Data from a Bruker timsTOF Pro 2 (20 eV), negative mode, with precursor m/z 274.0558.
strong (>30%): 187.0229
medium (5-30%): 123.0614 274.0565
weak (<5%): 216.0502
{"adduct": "[M-H]-", "candidate_formulas": "C11H14FNO4S (+1.2 ppm), C10H13NO8 (-3.8 ppm), C11H9N5O4 (-8.6 ppm), C8H16Cl2FN3O2 (+9.9 ppm); 34 CHNOPSFCl formulas within 10 ppm", "formula": "C11H14FNO4S", "fragments": "216.0502 C9H11FNO2S-, 123.0614 C8H8F-", "smiles": "c1c(S(=O)(=O)N(C)CC(=O)O)cc(C)c(F)c1C"}
